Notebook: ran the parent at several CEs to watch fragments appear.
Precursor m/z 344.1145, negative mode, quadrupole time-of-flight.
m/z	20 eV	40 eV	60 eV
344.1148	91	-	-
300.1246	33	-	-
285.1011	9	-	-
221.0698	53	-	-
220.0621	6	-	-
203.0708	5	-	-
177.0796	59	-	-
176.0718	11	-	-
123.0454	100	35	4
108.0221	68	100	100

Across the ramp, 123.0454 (C7H7O2-) is the base peak at the low end and 108.0221 (C6H4O2-) at the high end.
1. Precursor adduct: [M-H]-
2. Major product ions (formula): 300.1246 C17H18NO4-; 221.0698 C11H11NO4-; 177.0796 C10H11NO2-; 176.0718 C10H10NO2-; 123.0454 C7H7O2-; 108.0221 C6H4O2-
3. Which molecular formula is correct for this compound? C18H19NO6
4. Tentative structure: COc1ccccc1OCc1ccc(C(=O)N2CCCC2C(=O)O)o1
